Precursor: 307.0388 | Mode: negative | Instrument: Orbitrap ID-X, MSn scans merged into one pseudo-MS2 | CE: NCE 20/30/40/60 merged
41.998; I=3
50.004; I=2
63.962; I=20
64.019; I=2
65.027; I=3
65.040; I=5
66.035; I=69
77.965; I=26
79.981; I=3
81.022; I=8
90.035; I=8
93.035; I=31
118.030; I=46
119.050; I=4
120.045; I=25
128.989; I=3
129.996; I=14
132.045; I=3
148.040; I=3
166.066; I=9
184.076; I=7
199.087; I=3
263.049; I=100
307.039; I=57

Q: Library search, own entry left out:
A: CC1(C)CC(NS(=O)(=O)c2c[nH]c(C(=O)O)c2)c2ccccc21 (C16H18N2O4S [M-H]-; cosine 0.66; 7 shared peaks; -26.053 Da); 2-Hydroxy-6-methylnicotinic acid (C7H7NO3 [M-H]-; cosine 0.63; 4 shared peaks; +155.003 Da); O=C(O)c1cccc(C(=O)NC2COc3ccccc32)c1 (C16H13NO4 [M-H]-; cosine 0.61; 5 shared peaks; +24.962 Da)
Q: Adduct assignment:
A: [M-H]-
Q: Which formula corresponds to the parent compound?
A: C13H12N2O5S
Q: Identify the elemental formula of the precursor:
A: C13H11N2O5S-
Q: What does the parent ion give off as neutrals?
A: CO2 (carbon dioxide) to 263.049
Q: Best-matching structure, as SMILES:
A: O=C(O)c1cc(S(=O)(=O)NC2COc3ccccc32)c[nH]1
